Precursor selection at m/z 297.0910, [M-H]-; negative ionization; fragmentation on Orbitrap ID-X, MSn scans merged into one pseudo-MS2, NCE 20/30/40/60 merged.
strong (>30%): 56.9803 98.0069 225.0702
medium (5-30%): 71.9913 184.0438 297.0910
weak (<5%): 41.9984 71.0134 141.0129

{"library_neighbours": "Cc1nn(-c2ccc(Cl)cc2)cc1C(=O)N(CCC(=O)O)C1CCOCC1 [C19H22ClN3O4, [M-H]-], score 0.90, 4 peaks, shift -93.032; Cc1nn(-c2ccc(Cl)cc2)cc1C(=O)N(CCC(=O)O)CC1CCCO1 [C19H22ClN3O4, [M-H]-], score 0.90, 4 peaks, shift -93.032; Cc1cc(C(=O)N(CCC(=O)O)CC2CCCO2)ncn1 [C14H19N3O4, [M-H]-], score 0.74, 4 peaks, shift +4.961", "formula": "C13H18N2O4S", "rdbe": "6", "smiles": "Cc1nscc1C(=O)N(CCC(=O)O)CC1CCCO1"}
